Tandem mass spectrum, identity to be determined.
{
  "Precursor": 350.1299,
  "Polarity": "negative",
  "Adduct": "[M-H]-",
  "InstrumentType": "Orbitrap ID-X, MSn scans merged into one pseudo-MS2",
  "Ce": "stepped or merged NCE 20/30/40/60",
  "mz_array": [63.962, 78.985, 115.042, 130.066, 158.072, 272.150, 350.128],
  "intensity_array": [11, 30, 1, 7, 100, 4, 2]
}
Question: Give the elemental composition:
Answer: C15H21N5O3S
Question: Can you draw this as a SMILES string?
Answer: Cc1cc(-c2ccncc2)nn1CCNC(=O)CN(C)S(C)(=O)=O
